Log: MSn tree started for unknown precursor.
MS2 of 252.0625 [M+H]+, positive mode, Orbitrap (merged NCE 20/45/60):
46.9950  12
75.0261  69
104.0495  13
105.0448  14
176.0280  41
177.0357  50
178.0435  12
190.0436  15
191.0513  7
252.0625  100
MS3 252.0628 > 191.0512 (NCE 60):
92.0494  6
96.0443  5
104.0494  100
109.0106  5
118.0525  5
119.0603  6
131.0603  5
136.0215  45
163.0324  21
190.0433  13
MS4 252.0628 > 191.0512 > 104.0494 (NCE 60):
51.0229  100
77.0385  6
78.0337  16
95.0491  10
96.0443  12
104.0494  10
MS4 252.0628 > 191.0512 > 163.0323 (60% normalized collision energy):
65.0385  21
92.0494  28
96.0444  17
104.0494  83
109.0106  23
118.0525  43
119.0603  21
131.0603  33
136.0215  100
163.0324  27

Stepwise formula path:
C11H14N3S2+ -(C2H5S)-> C9H9N3S+ -(CH2N)-> C8H7N2S+
{"formula": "C11H13N3S2", "smiles": "CSCCNc1nc(-c2cccnc2)cs1"}
